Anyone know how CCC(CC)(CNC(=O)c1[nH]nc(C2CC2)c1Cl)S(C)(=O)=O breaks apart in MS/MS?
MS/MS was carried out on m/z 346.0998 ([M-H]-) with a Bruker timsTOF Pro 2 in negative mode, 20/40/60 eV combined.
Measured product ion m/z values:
mz,intensity
266.1074,100
346.1010,72
78.9866,37
141.0227,17
63.9631,5
